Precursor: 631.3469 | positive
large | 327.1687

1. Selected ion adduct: [2M+Na]+
2. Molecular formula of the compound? C17H24N2O3
3. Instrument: Bruker timsTOF Pro 2
4. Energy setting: 40 eV
5. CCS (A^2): 247.7
